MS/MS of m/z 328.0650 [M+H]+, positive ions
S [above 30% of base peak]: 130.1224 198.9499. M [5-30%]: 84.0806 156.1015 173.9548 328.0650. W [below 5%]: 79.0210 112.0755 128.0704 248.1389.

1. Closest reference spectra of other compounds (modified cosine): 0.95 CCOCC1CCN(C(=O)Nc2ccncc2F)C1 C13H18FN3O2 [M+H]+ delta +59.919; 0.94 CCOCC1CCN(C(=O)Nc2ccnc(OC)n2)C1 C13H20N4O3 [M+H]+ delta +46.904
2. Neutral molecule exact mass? 327.0582
3. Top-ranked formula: C13H18BrN3O2
4. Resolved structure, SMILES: CCOCC1CCN(C(=O)Nc2ccncc2Br)C1
5. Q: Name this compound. N-(3-bromopyridin-4-yl)-3-(ethoxymethyl)pyrrolidine-1-carboxamide
6. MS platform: Orbitrap ID-X
7. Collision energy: NCE 20%
